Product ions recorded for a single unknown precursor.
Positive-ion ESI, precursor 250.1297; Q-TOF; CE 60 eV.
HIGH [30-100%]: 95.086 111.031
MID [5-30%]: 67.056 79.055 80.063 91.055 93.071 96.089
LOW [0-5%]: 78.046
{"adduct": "[M+H]+", "neutral_mass": "249.1226", "formula": "C11H15N5O2", "groups": "amide", "smiles": "NC(=O)c1[nH]nnc1NC(=O)CC1=CCCCC1"}
